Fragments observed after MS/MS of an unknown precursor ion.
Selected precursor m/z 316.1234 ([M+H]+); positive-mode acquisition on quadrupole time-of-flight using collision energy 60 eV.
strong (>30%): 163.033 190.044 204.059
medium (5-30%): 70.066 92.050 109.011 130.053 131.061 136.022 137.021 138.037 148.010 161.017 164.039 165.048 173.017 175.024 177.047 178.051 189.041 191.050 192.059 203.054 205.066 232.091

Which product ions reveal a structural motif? 70.066 = pyrrolinium (proline/pyrrolidine immonium). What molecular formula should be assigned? C15H17N5OS. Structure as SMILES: n1cnc(N2CCCC2c2nc(C)no2)c2c(C)c(C)sc12.
